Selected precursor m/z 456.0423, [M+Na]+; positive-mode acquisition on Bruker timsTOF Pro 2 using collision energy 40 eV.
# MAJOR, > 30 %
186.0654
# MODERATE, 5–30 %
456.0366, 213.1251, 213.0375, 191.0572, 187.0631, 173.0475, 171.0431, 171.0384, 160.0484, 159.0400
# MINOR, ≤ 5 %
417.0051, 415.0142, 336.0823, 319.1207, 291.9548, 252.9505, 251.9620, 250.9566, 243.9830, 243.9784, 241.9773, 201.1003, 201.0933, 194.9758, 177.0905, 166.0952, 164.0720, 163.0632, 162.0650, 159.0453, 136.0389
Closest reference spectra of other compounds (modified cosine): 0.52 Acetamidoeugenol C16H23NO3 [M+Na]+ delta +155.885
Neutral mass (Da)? 433.0525
Elemental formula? C20H20BrNO5
What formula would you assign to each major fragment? 187.0631 C11H9NO2+; 186.0654 C10H11NaO2+; 171.0431 C11H7O2+
Which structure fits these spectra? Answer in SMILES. C=CCc1ccc(OCC(=O)Nc2cc3c(cc2Br)OCCO3)c(OC)c1
What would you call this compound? N-(7-bromo-2,3-dihydro-1,4-benzodioxin-6-yl)-2-[2-methoxy-4-(prop-2-en-1-yl)phenoxy]acetamide
